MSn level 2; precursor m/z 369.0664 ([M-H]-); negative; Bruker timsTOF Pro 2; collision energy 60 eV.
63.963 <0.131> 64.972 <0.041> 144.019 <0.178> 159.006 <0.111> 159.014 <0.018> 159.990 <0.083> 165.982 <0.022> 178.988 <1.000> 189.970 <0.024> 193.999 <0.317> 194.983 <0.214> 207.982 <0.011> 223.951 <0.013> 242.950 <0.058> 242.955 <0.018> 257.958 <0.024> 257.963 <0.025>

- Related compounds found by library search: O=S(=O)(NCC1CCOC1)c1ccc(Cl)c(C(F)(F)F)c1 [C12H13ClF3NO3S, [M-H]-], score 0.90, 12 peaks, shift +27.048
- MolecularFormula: C14H18ClF3N2O2S
- What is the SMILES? CCN1CCCC(NS(=O)(=O)c2ccc(Cl)c(C(F)(F)F)c2)C1
